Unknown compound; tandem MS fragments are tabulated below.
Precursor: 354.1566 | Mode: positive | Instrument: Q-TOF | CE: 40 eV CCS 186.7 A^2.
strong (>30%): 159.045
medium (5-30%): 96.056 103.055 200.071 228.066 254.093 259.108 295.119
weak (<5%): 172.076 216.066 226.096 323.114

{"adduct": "[M+H]+", "neutral_mass": "353.1488", "formula": "C18H19N5O3", "groups": "amide, benzene ring, furan", "name": "N,3-dimethyl-7-(7-methyl-1-benzofuran-2-carbonyl)-5H,6H,7H,8H-[1,2,4]triazolo[4,3-a]pyrazine-6-carboxamide", "smiles": "CNC(=O)C1Cn2c(C)nnc2CN1C(=O)c1cc2cccc(C)c2o1"}
